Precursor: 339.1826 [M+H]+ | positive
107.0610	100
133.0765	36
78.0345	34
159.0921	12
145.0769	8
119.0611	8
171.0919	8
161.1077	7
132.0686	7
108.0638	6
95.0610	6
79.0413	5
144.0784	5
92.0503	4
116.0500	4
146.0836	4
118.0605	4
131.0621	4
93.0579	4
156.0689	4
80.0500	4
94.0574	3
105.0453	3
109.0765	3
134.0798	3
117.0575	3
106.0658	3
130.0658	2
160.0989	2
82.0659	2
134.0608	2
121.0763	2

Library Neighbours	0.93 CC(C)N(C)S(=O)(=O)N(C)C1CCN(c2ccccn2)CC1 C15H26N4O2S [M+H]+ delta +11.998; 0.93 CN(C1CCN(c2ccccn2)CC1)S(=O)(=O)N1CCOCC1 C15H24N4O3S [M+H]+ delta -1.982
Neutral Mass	338.1743
Formula	C19H22N4O2
Smiles	CC(=O)Nc1cccc(NC(=O)C2CCN(c3ccccn3)CC2)c1
Name	N-(3-acetamidophenyl)-1-(pyridin-2-yl)piperidine-4-carboxamide
Instrument	Bruker timsTOF Pro 2
Collision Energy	60 eV
Ccs	176.0
